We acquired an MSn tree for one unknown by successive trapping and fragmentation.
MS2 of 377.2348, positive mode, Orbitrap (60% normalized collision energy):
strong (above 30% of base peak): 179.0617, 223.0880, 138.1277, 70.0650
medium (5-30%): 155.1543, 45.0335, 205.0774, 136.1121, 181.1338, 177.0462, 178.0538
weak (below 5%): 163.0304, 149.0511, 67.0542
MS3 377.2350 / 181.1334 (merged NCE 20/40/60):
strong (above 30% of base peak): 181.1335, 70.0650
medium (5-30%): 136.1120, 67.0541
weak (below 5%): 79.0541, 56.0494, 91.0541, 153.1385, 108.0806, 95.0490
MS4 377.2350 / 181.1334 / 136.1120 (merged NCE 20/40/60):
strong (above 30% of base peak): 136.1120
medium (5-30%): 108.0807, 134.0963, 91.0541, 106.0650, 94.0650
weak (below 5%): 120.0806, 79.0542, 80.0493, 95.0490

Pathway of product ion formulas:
C20H30FN4O2+, minus C10H13FN2O gives C10H17N2O+, minus CH3NO gives C9H14N+
Question: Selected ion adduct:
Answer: [M+H]+
Question: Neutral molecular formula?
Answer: C20H29FN4O2
Question: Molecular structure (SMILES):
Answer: O=C(Nc1cc(F)cc(N2CCOCC2)c1)N1CCC(C2CCCN2)CC1
